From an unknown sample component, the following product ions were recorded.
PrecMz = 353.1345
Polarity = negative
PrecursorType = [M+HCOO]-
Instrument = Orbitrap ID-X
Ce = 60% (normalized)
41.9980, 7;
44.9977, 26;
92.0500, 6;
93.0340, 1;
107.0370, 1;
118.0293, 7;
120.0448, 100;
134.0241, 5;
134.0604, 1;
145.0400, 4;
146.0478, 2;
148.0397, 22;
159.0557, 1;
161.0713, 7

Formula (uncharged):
C15H20N2O5
SMILES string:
COCCC(C)(O)CNC(=O)Cn1c(=O)oc2ccccc21
